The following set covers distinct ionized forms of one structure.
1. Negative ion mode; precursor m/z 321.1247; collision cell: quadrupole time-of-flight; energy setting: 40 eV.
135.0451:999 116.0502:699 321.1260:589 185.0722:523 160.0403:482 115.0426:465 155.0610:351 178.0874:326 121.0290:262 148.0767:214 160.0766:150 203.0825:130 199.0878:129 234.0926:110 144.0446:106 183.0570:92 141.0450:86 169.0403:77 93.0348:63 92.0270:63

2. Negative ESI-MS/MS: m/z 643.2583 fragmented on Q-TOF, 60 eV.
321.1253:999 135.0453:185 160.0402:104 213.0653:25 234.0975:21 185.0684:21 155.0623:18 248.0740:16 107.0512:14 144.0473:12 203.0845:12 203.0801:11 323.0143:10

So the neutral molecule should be 322.1320 from 321.1247 as [M-H]-, 322.1328 from 643.2583 as [2M-H]-.
Determine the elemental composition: C19H18N2O3
Annotate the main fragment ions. from the [2M-H]- precursor, 321.1253 C19H17N2O3-, 160.0402 C9H6NO2-, 135.0453 C8H7O2-
Report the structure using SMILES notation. O=C(c1cccc2[nH]ccc12)N1CCOC(c2cccc(O)c2)C1
